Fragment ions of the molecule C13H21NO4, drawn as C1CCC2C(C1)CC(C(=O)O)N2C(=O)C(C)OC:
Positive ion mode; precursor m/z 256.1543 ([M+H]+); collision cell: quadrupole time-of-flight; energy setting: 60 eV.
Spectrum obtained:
67.0542, 5% C5H7+; 74.0236, 12% C2H4NO2+; 77.0382, 20% C6H5+; 79.0541, 64% C6H7+; 80.0498, 3% C5H6N+; 81.0700, 100% C6H9+; 82.0655, 11% C5H8N+; 91.0542, 13% C7H7+; 95.0720, 4% C6H9N+; 95.0853, 3% C7H11+;
97.1005, 4% C7H13+; 105.0707, 7% C8H9+; 107.0860, 12% C8H11+; 124.1123, 53% C8H14N+
Collision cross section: 154.3
